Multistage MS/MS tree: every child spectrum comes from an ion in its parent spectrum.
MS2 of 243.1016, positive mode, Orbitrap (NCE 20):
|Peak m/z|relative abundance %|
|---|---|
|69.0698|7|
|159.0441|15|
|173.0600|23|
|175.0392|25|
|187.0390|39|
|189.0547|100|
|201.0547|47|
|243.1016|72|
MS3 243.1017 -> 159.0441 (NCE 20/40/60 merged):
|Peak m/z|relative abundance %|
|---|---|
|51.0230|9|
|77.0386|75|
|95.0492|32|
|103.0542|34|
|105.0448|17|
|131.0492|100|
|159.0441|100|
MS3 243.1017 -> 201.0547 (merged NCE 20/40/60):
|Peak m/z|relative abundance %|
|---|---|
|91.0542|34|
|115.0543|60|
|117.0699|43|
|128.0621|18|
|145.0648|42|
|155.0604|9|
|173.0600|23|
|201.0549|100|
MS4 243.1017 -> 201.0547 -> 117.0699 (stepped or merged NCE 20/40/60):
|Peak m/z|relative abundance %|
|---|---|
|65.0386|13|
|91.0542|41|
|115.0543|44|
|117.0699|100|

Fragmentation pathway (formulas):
C15H15O3+ -(C5H8O)-> C10H7O2+
C15H15O3+ -(C3H6)-> C12H9O3+ -(C3O3)-> C9H9+
adduct	[M+H-H2O]+
formula	C15H16O4
class	Phenylpropanoids and polyketides > Coumarins and derivatives
name	Auraptenol
smiles	C=C(C)C(O)Cc1c(OC)ccc2ccc(=O)oc12
main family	Rutaceae
